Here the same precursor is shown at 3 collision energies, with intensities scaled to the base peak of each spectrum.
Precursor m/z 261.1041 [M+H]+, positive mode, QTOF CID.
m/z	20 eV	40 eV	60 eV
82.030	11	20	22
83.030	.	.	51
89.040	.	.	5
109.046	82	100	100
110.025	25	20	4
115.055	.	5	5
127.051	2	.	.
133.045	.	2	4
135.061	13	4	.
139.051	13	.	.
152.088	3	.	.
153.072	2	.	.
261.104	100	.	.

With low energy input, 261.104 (C14H14FN2O2+) is the prominent product ion; with high energy input, 109.046 (C7H6F+) is.
Write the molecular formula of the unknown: C14H13FN2O2
Annotation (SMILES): Cc1cc(C(=O)N2CC(c3ccccc3F)C2)on1
